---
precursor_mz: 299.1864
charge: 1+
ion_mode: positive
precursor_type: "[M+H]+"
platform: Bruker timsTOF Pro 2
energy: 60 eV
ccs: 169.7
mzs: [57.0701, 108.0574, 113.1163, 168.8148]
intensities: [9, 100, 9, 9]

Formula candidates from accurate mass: C13H27FO6 (-0.1 ppm), C17H22N4O (-0.8 ppm), C14H28F2O2S (+4.4 ppm), C17H27FOS (+8.2 ppm), C11H24F2N4O3 (-8.5 ppm); 17 CHNOPSFCl formulas within 10 ppm. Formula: C17H22N4O. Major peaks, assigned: 108.0574 C5H6N3+, 57.0701 C4H9+. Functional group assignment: tertiary amine, benzene ring, morpholine. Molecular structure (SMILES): CCN1CCOC(CNc2cnccn2)C1c1ccccc1.
